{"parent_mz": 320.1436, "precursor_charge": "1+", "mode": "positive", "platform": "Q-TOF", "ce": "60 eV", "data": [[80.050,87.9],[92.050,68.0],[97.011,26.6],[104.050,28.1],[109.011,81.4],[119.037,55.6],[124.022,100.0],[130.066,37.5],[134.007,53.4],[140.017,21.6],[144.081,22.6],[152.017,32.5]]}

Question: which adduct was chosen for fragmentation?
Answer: [M+H]+
Question: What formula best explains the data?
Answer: C16H21N3O2S
Question: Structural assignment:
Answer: CCS(=O)(=O)c1ccccc1N1CCC(n2ccnc2)CC1
